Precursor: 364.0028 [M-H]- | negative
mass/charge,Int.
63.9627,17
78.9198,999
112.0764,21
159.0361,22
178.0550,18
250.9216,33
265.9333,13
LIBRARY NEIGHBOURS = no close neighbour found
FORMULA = C13H17BrFNO3S
SMILES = CCC1OCCC1NS(=O)(=O)c1cc(Br)c(F)cc1C
INSTRUMENT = Bruker timsTOF Pro 2
COLLISION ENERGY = 60 eV
CCS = 168.5
